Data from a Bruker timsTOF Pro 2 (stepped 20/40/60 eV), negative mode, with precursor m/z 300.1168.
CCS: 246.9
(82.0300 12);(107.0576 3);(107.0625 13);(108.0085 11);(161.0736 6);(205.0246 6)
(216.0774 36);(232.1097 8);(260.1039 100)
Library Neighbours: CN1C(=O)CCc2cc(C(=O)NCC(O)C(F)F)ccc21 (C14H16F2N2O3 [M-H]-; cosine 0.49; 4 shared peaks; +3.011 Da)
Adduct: [M-H]-
Candidate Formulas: C13H17F2N3O3 (+0.9 ppm), C10H18F3N3O4 (-2.9 ppm), C17H20NO2P (+3.0 ppm), C8H21ClFN7S (-3.6 ppm); 32 CHNOPSFCl formulas within 10 ppm
Formula: C13H17F2N3O3
Fragments: 260.1039 C13H14N3O3-, 216.0774 C11H10N3O2-, 108.0085 C5H2NO2-, 82.0300 C4H4NO-
Smiles: CC1Cc2c(C(=O)N3CCOC(F)(F)C3)n[nH]c2C(C)O1
